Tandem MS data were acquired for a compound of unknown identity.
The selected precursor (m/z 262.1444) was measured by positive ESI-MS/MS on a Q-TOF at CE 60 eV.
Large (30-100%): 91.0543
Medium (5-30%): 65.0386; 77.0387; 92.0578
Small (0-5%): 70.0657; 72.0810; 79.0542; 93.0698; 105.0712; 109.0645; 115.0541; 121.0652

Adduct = [M+H-NH3]+
Fragments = 121.0652 C8H9O+; 93.0698 C7H9+; 91.0543 C7H7+; 77.0387 C6H5+; 72.0810 C4H10N+; 65.0386 C5H5+
Formula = C15H22N2O3
Rdbe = 6
Smiles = c1(C)cccc(OCCC(=O)NCC(C)(C)C(N)=O)c1
